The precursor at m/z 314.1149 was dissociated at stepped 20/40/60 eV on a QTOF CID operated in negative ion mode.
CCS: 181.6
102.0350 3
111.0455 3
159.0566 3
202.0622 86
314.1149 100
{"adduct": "[M-H]-", "formula": "C16H17N3O4", "fragments": "202.0622 C10H8N3O2-, 159.0566 C9H7N2O-, 102.0350 C7H4N-", "smiles": "Cc1nnc(-c2ccc(C(=O)NC3CCCC3C(=O)O)cc2)o1"}
